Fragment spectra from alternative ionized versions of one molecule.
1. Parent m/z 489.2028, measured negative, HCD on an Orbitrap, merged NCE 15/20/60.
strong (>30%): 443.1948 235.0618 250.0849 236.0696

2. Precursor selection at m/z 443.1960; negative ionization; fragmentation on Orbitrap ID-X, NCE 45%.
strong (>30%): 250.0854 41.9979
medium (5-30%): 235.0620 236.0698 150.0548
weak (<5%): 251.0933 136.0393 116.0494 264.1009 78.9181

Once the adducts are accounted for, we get 444.2046 from 489.2028 as [M+HCOO]-; 444.2033 from 443.1960 as [M-H]-.
1. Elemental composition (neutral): C27H28N2O4
2. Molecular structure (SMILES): CCOc1ccc(C(CNC(=O)c2ccccc2OC)c2c[nH]c3ccccc23)cc1OC
